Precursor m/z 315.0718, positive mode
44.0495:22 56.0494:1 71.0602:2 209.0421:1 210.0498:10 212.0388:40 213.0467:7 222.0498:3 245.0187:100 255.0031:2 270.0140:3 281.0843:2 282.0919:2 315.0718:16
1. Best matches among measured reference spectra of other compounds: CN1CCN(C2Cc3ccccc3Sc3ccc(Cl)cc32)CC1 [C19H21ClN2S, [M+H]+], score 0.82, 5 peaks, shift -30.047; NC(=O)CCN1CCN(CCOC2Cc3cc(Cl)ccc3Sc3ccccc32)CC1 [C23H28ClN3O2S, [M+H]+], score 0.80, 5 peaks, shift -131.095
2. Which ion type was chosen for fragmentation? [M+H]+
3. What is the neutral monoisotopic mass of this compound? 314.0644
4. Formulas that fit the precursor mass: C17H15ClN2S (+0.2 ppm), C9H11ClN8O3 (+0.8 ppm), C8H15ClF4N2O4 (-3.6 ppm); 33 CHNOPSFCl formulas within 5 ppm
5. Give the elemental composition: C17H15ClN2S
6. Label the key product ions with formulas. 245.0187 C14H10ClS+, 222.0498 C15H10S+, 213.0467 C14H10Cl+, 212.0388 C14H9Cl+, 210.0498 C14H10S+, 44.0495 C2H6N+
7. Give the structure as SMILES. c12cc(Cl)ccc1SCc1ccccc1C2C1=NCCN1
8. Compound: 2-(2-chloro-6,11-dihydrodibenzo[b,e]thiepin-11-yl)-4,5-dihydro-1H-imidazole
9. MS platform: Orbitrap ID-X
10. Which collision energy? 45% (normalized)
